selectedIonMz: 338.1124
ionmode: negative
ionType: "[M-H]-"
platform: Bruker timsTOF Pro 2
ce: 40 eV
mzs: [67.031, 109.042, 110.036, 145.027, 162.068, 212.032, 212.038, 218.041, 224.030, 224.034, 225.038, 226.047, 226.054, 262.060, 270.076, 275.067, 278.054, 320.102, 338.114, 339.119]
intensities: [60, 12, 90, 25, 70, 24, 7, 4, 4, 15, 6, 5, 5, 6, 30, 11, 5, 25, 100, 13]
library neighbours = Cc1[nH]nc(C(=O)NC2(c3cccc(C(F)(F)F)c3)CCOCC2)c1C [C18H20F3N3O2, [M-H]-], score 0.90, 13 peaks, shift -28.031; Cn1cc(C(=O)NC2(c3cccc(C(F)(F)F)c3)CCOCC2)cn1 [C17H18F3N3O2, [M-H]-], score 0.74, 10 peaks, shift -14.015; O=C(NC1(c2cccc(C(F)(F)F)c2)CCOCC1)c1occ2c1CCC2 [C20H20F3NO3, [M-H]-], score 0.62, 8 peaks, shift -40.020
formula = C16H16F3N3O2
fragments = 270.076 C13H11F3NO2-, 110.036 C4H4N3O-, 67.031 C3H3N2-
smiles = O=C(NC1(c2cccc(C(F)(F)F)c2)CCOCC1)c1cc[nH]n1
